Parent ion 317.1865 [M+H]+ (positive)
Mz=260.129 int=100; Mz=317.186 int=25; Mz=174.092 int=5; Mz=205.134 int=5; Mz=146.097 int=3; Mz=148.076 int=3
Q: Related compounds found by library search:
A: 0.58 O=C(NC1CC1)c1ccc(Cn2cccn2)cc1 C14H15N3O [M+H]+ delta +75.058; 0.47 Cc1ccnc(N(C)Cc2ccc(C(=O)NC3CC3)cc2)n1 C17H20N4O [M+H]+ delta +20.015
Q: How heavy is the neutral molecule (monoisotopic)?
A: 316.1787
Q: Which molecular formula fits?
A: C18H24N2O3
Q: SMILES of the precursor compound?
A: O=C(C1CCOCC1)N(C)Cc1ccc(C(=O)NC2CC2)cc1
Q: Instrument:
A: Bruker timsTOF Pro 2
Q: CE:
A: 20 eV
Q: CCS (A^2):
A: 185.2
